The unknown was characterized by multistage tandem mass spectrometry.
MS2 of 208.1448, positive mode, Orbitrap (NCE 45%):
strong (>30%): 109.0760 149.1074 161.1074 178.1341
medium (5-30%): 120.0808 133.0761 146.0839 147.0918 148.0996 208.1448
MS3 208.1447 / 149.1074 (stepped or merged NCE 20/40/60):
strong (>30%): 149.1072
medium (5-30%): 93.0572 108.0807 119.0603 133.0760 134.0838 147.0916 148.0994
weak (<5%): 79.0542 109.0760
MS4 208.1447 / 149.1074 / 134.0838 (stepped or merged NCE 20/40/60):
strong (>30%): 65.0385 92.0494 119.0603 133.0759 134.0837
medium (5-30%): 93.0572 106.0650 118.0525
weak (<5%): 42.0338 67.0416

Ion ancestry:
C11H18N3O+, minus C2H5NO gives C9H13N2+, minus CH3 gives C8H10N2+
ADDUCT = [M+H]+
FORMULA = C11H17N3O
SMILES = Cn1cnc2c1CCNC21CCOCC1
